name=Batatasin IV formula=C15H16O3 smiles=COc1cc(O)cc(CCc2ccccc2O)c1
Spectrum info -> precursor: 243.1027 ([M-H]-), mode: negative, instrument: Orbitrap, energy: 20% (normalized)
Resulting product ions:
- intense [over 30%]: 243.1025 [C15H15O3-]
- moderate [5 to 30%]: 137.0603 [C8H9O2-]
